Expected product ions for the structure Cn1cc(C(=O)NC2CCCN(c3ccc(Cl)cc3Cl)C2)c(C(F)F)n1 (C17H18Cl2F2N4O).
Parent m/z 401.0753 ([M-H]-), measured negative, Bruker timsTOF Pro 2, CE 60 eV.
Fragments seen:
(91.0300 | 100) [C5H3N2-], (92.0271 | 2), (111.0357 | 22) [C5H4FN2-], (131.0413 | 11) [C5H5F2N2-], (159.9714 | 5)
